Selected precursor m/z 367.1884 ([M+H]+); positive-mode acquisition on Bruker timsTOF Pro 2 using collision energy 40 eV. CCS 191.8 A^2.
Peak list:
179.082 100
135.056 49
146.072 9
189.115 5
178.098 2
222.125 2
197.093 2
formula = C19H22N6O2
smiles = c1cc(C#N)cc(N2CCN(C(=O)c3n[nH]c4c3CC(C)OC4C)CC2)n1
